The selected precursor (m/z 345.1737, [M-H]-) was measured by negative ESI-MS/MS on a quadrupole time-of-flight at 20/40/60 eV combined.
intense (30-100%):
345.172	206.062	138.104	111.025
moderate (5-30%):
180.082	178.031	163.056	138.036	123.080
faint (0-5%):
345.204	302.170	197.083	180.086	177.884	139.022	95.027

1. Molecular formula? C18H23FN4O2
2. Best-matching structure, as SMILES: CC(C)c1nn(C)cc1NC(=O)NC1CCCOc2cc(F)ccc21
